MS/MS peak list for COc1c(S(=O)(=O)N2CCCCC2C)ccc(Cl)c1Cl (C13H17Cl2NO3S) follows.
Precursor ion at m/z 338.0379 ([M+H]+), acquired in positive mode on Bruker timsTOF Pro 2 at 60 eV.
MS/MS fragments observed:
strong (>30%): 75.0230 84.0808 [C5H10N+] 110.9999 [C6H4Cl+] 112.0075 112.9793 140.9741 159.9484 [C6H2Cl2O+]
medium (5-30%): 98.0964 [C6H12N+] 144.9610 [C6H3Cl2+] 190.9672
